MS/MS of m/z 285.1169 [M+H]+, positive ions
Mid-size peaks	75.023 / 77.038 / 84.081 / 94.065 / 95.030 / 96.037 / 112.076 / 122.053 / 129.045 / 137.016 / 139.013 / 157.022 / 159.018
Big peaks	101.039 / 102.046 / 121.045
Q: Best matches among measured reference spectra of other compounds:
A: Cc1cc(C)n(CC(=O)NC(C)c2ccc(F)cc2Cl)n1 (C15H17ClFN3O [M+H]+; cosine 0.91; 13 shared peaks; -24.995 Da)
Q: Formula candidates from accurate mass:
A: C14H18ClFN2O (+1.6 ppm), C13H18FN2O2P (+2.2 ppm), C12H14F2N4O2 (+4.0 ppm); 29 CHNOPSFCl formulas within 10 ppm
Q: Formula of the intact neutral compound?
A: C14H18ClFN2O
Q: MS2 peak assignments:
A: 121.045 C8H6F+; 102.046 C8H6+; 101.039 C8H5+
Q: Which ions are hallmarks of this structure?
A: 84.081 = tetrahydropyridinium (piperidine type), 77.038 = phenyl
Q: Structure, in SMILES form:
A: CC(NC(=O)C1CCNCC1)c1ccc(Cl)c(F)c1
Q: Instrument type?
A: Bruker timsTOF Pro 2
Q: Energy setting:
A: 60 eV
Q: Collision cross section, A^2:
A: 171.1
